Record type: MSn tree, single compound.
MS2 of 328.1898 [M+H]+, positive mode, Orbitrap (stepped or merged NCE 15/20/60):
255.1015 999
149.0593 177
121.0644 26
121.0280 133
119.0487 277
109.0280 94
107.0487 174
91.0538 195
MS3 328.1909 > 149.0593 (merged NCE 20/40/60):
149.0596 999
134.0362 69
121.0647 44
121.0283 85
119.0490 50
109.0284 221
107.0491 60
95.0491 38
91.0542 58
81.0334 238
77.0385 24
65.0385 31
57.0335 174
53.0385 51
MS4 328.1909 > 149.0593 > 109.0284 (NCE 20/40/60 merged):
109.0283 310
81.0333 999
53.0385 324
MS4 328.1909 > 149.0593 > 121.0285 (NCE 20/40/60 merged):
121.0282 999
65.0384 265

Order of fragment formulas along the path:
C20H26NO3+ -(C11H17NO)-> C9H9O2+ -(C3H4)-> C6H5O2+
C20H26NO3+ -(C11H17NO)-> C9H9O2+ -(C2H4)-> C7H5O2+
- Candidate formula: C20H25NO3
- Name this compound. N-(tert-butyl)-N-[4-(2,3-dihydro-1,4-benzodioxin-2-ylmethoxy)benzyl]amine
- SMILES: CC(C)(C)NCc1ccc(OCC2COc3ccccc3O2)cc1
